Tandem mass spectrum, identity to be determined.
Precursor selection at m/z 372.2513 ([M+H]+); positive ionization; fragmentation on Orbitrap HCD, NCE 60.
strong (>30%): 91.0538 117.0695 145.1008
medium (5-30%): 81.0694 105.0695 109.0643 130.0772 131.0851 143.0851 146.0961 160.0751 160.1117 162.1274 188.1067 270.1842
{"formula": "C23H33NO3", "smiles": "O=C(C1CCC(OCC2CCCO2)CC1)N1CCC(c2ccccc2)CC1"}
